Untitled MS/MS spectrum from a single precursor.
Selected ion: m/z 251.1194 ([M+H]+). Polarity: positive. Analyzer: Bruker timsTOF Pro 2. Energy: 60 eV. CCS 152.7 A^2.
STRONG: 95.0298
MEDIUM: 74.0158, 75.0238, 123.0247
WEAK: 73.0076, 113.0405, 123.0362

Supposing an [M+H]+ ion, M works out to 251.1194 - 1.0073 = 250.1121 Da.
Mass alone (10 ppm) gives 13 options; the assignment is C13H15FN2O2, error +1.5 ppm, RDBE 7.
Sub-formulas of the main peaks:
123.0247 C7H4FO+, loss of C6H12N2O
95.0298 C6H4F+, loss of C7H12N2O2
The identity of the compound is CC1CN(C(=O)c2ccc(F)cc2)CC1C(N)=O, formula C13H15FN2O2.
